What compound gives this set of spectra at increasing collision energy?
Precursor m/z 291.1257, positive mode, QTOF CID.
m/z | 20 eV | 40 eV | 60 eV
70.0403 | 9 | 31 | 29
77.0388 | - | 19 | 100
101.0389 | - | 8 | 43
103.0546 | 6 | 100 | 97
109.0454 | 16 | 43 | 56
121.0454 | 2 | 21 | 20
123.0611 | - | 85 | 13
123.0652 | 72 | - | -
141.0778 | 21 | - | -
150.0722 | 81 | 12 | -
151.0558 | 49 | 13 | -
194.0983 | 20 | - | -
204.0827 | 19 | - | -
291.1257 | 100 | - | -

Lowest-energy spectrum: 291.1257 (C14H16FN4O2+) on top. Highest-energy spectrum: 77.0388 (C6H5+) on top.
Note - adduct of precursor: [M+H]+. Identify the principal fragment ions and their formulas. 204.0827 C12H11FNO+, 194.0983 C11H13FNO+, 151.0558 C9H8FO+, 150.0722 C9H9FN+, 123.0652 C5H7N4+, 123.0611 C8H8F+, 121.0454 C8H6F+, 109.0454 C7H6F+. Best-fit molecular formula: C14H15FN4O2. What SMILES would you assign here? CC(C(=O)NC1(c2ccccc2F)COC1)n1cncn1.
